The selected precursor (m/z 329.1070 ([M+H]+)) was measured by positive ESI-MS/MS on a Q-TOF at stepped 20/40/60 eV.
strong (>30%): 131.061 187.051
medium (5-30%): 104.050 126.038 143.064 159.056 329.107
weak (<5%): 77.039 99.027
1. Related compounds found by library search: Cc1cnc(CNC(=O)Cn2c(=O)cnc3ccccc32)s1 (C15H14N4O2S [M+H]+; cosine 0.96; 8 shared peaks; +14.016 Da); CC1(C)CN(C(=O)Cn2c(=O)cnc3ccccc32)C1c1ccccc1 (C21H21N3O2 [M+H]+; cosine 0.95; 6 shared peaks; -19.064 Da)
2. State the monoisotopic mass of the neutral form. 328.0994
3. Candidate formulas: C16H16N4O2S (+1.0 ppm), C15H18ClFN2O3 (+2.2 ppm), C13H23ClFO4P (-2.8 ppm), C13H22F2O3S2 (+5.7 ppm); 69 CHNOPSFCl formulas within 10 ppm
4. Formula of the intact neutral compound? C16H16N4O2S
5. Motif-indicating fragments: 77.039 = phenyl
6. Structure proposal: CCc1cnc(CNC(=O)Cn2c(=O)cnc3ccccc32)s1
